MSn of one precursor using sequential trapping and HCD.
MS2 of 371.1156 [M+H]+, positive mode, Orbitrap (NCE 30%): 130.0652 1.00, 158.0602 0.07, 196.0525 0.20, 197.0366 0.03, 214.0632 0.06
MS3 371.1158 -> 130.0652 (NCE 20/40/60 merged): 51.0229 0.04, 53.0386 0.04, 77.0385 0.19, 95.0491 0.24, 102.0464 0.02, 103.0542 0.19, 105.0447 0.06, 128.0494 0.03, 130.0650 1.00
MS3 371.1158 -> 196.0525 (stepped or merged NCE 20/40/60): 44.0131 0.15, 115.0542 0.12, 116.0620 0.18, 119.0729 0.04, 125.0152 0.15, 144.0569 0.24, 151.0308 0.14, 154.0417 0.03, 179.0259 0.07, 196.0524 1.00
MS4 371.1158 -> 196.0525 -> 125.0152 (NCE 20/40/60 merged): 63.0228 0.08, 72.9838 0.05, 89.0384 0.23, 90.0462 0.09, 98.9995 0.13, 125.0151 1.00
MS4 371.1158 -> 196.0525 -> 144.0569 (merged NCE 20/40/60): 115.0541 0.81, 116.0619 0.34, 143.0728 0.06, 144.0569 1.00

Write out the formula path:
C20H20ClN2O3+ -(C11H12ClNO3)-> C9H8N+
C20H20ClN2O3+ -(C10H9NO2)-> C10H11ClNO+ -(C3H5NO)-> C7H6Cl+
1. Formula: C20H19ClN2O3
2. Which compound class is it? Carboxylic acids and derivatives / Amino acids, peptides, and analogues
3. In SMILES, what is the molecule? O=C(O)CC(CNC(=O)Cc1c[nH]c2ccccc12)c1ccc(Cl)cc1
